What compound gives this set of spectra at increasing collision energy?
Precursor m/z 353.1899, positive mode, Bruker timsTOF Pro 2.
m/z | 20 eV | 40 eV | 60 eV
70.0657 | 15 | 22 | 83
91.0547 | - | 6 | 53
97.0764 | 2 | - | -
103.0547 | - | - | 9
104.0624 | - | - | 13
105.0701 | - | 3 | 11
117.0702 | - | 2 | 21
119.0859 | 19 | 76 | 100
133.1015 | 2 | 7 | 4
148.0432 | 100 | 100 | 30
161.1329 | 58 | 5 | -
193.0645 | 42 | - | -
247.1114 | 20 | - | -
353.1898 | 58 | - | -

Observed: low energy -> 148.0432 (C5H10NO2S+) base peak; high energy -> 119.0859 (C9H11+) base peak.
The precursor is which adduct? [M+H]+
Main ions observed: 247.1114 C10H19N2O3S+, 161.1329 C12H17+, 148.0432 C5H10NO2S+, 119.0859 C9H11+, 117.0702 C9H9+, 105.0701 C8H9+, 104.0624 C8H8+, 91.0547 C7H7+
Formula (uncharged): C18H28N2O3S
Proposed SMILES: CCc1ccc(C(C)(C)CNC(=O)C2CCCN2S(C)(=O)=O)cc1
